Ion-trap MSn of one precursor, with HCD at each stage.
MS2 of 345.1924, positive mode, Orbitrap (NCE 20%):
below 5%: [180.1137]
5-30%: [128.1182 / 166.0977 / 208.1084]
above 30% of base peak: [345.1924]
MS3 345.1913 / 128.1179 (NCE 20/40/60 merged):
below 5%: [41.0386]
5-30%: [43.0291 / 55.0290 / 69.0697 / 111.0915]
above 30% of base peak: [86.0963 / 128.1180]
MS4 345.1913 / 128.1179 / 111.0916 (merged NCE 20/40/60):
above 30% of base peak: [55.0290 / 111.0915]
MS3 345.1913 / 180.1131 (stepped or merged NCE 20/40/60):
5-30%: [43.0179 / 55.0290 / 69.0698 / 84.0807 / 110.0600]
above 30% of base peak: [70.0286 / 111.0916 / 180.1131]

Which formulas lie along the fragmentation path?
C18H25N4O3+, minus C12H11NO3 gives C6H14N3+, minus H3N gives C6H11N2+
C18H25N4O3+, minus C9H11NO2 gives C9H14N3O+
- What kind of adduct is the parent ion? [M+H]+
- Elemental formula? C18H24N4O3
- Propose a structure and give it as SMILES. CCOc1ccc(NC(=O)C2CC(=O)NC(N3CCCCC3)=N2)cc1
